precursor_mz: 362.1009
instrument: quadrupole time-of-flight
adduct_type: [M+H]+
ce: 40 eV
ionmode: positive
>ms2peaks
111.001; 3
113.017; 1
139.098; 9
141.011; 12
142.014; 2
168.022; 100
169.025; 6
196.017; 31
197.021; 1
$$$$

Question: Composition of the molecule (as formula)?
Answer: C16H16ClN5O3
Question: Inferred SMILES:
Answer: O=C(CN1C(=O)COc2ccc(Cl)cc21)N1CCC(n2cncn2)C1
